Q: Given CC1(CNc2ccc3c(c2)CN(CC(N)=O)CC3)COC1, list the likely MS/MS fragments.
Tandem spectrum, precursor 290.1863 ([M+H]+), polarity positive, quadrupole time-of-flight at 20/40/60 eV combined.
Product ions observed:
245.1658 100 C15H21N2O+
290.1868 99 C16H24N3O2+
204.1393 26 C13H18NO+
173.1084 15 C11H13N2+
132.0810 15 C9H10N+
159.0931 10 C10H11N2+
215.1551 10 C14H19N2+
146.0962 9 C10H12N+
160.1005 9 C10H12N2+
144.0818 8 C10H10N+
161.1080 6 C10H13N2+
174.1284 5 C12H16N+
131.0740 4 C9H9N+
145.0852 4
